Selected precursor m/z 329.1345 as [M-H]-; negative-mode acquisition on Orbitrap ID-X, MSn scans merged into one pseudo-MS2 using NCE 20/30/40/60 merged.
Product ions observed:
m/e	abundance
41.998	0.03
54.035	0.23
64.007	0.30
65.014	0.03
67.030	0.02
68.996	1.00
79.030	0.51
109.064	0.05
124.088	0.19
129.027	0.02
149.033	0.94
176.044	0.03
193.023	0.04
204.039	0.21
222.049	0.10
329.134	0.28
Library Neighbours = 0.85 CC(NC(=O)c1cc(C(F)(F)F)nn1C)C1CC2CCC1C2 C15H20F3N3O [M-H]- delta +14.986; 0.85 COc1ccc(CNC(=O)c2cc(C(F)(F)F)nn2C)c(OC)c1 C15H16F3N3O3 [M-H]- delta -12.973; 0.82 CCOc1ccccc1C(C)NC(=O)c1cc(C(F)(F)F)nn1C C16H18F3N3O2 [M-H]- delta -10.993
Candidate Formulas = C13H17F3N6O (+0.6 ppm), C23H19FO (-0.7 ppm), C13H25F2O5P (+3.1 ppm); 31 CHNOPSFCl formulas within 5 ppm
Formula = C13H17F3N6O
Groups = urea, pyrazole, trifluoromethyl
Smiles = CCc1nn(C)cc1NC(=O)NCc1cc(C(F)(F)F)nn1C
